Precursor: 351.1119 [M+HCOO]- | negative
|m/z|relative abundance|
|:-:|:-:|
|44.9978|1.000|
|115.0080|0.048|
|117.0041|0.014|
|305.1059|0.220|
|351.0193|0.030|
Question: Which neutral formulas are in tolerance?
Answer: C16H19ClN2O2 (+0.6 ppm), C15H19N2O3P (+1.2 ppm), C11H22ClF3N2S (-2.4 ppm), C13H23Cl2F3 (+2.6 ppm); 22 CHNOPSFCl formulas within 5 ppm
Question: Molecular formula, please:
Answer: C16H19ClN2O2
Question: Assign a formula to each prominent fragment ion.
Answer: 305.1059 C16H18ClN2O2-
Question: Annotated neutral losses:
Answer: CH2O2 (formic acid from the adduct) to 305.1059
Question: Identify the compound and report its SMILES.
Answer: Cn1cccc1C(O)CCNC(=O)Cc1ccccc1Cl
Question: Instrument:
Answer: Orbitrap ID-X
Question: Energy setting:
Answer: NCE 15%
